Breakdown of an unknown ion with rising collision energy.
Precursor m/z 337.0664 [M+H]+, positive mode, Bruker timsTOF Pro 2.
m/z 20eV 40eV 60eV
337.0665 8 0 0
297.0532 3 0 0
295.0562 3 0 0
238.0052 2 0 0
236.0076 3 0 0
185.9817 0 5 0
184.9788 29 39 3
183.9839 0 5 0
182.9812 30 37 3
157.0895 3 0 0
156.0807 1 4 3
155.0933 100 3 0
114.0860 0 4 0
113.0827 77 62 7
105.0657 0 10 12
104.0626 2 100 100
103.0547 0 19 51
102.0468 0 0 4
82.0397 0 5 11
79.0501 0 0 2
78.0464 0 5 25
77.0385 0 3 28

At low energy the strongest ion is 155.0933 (C6H11N4O+), but at high energy 104.0626 (C8H8+) outgrows it.
Question: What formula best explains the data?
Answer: C14H17BrN4O
Question: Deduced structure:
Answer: CC(=O)N(C)Cc1cn(C(C)c2ccccc2Br)nn1
